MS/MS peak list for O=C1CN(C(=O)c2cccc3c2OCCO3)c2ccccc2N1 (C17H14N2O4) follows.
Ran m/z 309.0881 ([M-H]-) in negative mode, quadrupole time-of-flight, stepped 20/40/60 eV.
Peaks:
strong (>30%): 133.041 309.088
medium (5-30%): 117.046 132.033 135.045 145.041 147.056
weak (<5%): 291.078
